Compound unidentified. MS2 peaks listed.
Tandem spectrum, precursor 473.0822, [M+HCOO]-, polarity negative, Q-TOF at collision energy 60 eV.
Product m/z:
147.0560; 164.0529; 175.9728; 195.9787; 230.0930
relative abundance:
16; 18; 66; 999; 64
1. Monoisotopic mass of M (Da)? 428.0863
2. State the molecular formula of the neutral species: C18H16ClF3N4O3
3. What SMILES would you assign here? O=C(NCCOc1ncc(C(F)(F)F)cc1Cl)c1ccnc(NC(=O)C2CC2)c1
